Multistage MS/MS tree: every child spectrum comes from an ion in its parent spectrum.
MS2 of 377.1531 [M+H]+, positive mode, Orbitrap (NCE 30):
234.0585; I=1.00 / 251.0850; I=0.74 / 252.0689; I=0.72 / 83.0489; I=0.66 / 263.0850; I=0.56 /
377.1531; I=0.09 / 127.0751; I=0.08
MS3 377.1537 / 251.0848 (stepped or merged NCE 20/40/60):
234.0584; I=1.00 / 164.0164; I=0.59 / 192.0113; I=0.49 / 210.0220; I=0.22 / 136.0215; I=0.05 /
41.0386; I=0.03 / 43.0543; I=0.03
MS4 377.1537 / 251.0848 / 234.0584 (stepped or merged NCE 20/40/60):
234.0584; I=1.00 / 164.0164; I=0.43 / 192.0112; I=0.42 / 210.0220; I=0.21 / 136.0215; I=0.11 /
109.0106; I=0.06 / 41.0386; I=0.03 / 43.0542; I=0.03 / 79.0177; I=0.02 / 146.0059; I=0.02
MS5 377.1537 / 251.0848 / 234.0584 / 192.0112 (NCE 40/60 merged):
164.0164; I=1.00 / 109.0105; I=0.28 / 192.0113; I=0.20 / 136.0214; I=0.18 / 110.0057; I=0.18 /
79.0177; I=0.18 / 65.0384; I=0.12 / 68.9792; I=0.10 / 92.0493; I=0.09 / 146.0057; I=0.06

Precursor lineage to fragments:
C19H25N2O4S+, minus C7H10O2 gives C12H15N2O2S+, minus H3N gives C12H12NO2S+, minus C3H6 gives C9H6NO2S+
1. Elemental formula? C19H24N2O4S
2. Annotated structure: CCCn1ccc2sc(C)c(C(=O)N3CCC4(CC3)OCCO4)c2c1=O
3. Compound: 3-{1,4-DIOXA-8-AZASPIRO[4.5]DECANE-8-CARBONYL}-2-METHYL-5-PROPYL-4H,5H-THIENO[3,2-C]PYRIDIN-4-ONE
